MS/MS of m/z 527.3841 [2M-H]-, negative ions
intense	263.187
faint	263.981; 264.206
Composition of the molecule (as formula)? C14H24N4O. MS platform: Bruker timsTOF Pro 2. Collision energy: 40 eV. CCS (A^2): 248.2.
